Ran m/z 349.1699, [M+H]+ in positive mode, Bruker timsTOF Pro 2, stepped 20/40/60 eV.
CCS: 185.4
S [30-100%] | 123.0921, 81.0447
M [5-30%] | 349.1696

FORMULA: C17H24N4O2S
FRAGMENTS: 123.0921 C7H11N2+; 81.0447 C4H5N2+
SMILES: Cc1c(NCc2nccn2C(C)C)cccc1S(=O)(=O)NC1CC1
NAME: N-cyclopropyl-2-methyl-3-({[1-(propan-2-yl)-1H-imidazol-2-yl]methyl}amino)benzene-1-sulfonamide
